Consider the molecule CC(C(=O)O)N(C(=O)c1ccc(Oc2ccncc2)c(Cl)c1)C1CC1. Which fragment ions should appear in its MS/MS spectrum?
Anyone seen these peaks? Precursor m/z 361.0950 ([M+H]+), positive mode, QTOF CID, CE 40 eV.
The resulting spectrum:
+++ above 30% of base peak: [205.0294 250.0271 273.0434 289.0754]
++ 5-30%: [219.0457 232.0528 233.0599 234.0325 248.0481 260.0479 261.0481 262.0619 275.0595 287.0589 317.1067 361.0961]
